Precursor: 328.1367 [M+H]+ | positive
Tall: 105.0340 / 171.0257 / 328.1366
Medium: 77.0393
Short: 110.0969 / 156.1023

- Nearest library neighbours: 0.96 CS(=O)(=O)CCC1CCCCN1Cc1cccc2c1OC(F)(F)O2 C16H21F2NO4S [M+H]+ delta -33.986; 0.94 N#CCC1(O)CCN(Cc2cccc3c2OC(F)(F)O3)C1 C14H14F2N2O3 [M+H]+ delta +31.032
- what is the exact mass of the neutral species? 327.1282
- Neutral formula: C16H19F2NO4
- Major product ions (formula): 171.0257 C8H5F2O2+, 156.1023 C8H14NO2+, 105.0340 C7H5O+
- Structural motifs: carboxylic acid, tertiary amine, benzene ring, piperidine
- Annotated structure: CC1CC(C(=O)O)CC(C)N1Cc1cccc2c1OC(F)(F)O2
- Instrument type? Bruker timsTOF Pro 2
- Collision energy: 20/40/60 eV combined
